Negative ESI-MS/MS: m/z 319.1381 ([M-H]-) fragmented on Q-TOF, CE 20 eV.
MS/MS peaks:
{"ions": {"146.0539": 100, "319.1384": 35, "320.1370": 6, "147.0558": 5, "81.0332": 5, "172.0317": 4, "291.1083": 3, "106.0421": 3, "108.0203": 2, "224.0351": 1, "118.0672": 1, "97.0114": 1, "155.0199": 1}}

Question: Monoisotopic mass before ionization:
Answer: 320.1449
Question: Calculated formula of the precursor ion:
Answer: C16H17F2N4O-
Question: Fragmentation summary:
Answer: 146.0539 C5H6F2N3-, 81.0332 C5H5O-
Question: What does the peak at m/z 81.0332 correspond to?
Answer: C5H5O-
Question: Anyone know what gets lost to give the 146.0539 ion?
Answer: C11H11NO
Question: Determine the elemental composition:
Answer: C16H18F2N4O
Question: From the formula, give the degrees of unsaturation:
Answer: 9
Question: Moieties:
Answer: urea, benzene ring, pyrazole
Question: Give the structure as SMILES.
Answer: O=C(Nc1cnn(CC(F)F)c1)NC1(c2ccccc2)CCC1
Question: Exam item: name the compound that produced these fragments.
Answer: 1-[1-(2,2-difluoroethyl)-1H-pyrazol-4-yl]-3-(1-phenylcyclobutyl)urea
